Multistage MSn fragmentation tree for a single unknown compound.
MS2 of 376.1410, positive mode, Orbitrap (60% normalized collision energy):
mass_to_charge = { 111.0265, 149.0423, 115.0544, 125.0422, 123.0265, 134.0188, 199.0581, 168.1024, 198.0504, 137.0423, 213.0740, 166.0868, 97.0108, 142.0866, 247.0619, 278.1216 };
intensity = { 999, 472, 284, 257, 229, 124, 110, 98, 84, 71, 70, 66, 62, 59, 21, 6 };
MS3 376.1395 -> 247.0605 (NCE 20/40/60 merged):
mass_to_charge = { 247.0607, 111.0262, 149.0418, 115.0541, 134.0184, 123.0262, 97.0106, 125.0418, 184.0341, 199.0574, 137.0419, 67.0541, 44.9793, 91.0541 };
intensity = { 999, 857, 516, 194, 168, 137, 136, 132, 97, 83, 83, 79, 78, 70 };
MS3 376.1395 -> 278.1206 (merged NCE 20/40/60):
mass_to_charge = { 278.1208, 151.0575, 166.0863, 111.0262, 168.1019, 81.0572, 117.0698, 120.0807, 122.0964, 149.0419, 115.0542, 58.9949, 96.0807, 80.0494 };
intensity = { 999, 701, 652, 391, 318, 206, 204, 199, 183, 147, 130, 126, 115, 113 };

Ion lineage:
C20H26NO2S2+ -(C6H11NO2)-> C14H15S2+
C20H26NO2S2+ -(C5H6S)-> C15H20NO2S+
Name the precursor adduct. [M+H]+
What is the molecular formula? C20H25NO2S2
Assign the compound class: Organoheterocyclic compounds > Piperidines > Piperidinecarboxylic acids and derivatives
What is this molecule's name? tiagabine
What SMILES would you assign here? Cc1ccsc1C(=CCCN1CCCC(C(=O)O)C1)c1sccc1C
